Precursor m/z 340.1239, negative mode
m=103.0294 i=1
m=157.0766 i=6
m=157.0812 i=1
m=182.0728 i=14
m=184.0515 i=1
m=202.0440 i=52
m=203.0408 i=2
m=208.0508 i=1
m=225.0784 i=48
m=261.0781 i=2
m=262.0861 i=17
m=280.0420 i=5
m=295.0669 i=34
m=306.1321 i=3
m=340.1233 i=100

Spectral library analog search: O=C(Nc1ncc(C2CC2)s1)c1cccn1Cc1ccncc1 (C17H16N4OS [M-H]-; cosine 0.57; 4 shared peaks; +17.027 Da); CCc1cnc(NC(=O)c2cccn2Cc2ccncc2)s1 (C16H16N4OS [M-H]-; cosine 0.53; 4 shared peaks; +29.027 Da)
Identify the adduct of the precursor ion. [M-H]-
Elemental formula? C17H19N5OS
Interpreted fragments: 295.0669 C15H11N4OS-; 202.0440 C10H8N3S-; 182.0728 C11H8N3-
What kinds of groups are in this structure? amide, tertiary amine, pyridine, thiazole
Connectivity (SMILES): CN(C)Cc1csc(NC(=O)c2cccn2Cc2ccncc2)n1
Instrument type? Bruker timsTOF Pro 2
Collision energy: 20/40/60 eV combined
CCS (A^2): 184.0
